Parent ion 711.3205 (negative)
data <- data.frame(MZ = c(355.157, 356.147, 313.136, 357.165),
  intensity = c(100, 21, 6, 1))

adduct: [2M-H]-
formula: C19H21FN4O2
rdbe: 11
smiles: Nc1nc(O)cc(C2CCN(C(=O)C3(Cc4ccccc4F)CC3)C2)n1
instrument: Bruker timsTOF Pro 2
collision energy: 20/40/60 eV combined
ccs: 277.2
